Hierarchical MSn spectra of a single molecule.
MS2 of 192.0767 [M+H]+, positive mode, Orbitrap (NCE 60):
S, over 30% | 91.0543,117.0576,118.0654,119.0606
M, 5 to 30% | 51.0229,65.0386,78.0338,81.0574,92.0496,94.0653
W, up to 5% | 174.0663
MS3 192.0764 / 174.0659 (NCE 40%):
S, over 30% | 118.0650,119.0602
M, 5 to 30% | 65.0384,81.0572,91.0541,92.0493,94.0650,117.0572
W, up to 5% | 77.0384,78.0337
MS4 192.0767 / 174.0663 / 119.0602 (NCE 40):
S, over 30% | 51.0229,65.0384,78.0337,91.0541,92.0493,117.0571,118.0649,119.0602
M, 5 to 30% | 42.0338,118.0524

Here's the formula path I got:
C9H10N3O2+, minus H2O gives C9H8N3O+, minus C2HNO gives C7H7N2+
Q: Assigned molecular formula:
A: C9H9N3O2
Q: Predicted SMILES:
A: Cn1ccc(-c2cc(C(=O)O)[nH]n2)c1
